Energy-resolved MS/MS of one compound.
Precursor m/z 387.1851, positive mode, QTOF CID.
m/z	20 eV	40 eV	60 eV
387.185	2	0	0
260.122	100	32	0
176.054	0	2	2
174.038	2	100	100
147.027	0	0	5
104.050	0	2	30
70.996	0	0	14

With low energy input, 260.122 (C14H18N3S+) is the prominent product ion; with high energy input, 174.038 (C10H8NS+) is.
1. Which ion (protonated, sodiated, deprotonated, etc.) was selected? [M+H]+
2. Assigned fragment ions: 260.122 C14H18N3S+; 174.038 C10H8NS+
3. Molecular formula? C20H26N4O2S
4. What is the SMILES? O=C(NC1CCCOC1)N1CCN(Cc2csc(-c3ccccc3)n2)CC1
